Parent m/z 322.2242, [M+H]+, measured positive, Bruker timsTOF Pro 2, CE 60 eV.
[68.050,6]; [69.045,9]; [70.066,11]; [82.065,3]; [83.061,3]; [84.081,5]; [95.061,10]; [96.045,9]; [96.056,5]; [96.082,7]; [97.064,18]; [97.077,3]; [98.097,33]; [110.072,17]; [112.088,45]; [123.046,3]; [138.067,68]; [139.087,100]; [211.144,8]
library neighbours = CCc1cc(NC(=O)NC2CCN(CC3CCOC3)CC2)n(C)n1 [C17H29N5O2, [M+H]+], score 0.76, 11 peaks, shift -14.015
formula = C16H27N5O2
fragments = 139.087 C7H11N2O+; 138.067 C6H8N3O+; 112.088 C5H10N3+; 98.097 C6H12N+; 97.064 C6H9O+
smiles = Cc1cc(NC(=O)NC2CCN(CC3CCOC3)CC2)n(C)n1
